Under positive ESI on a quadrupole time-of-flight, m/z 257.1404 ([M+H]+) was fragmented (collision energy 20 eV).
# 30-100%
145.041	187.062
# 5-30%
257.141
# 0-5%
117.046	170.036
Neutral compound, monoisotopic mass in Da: 256.1324. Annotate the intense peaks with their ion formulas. 187.062 C9H7N4O+; 170.036 C9H4N3O+; 145.041 C8H5N2O+. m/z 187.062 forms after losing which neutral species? C5H10. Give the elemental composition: C14H16N4O. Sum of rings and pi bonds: 9. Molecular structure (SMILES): CCC(C)(C)c1noc(-c2ccc(C#N)nc2C)n1.
